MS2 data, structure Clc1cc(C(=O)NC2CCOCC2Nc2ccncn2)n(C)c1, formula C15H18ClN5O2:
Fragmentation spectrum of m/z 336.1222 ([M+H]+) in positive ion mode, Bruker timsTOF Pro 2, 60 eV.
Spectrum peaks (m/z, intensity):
69.046 3; 78.035 19 (C5H4N+); 81.046 7 (C4H5N2+); 83.050 8 (C5H7O+); 87.001 26; 95.061 10 (C5H7N2+);
96.056 32 (C4H6N3+); 108.056 22 (C5H6N3+); 114.011 40 (C5H5ClN+); 122.072 9 (C6H8N3+); 131.061 3; 142.006 100 (C6H5ClNO+);
148.088 4 (C8H10N3+); 150.067 4 (C7H8N3O+)
